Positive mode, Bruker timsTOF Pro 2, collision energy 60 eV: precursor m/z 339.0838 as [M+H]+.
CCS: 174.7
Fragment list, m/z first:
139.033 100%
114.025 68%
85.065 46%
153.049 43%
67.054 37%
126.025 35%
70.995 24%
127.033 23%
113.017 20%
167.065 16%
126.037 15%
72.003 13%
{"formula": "C15H18N2O3S2", "groups": "aniline nitrogen; benzene ring; thiazole", "smiles": "O=S(=O)(Cc1csc(NCC2CCCO2)n1)c1ccccc1", "name": "4-[(benzenesulfonyl)methyl]-N-[(oxolan-2-yl)methyl]-1,3-thiazol-2-amine"}
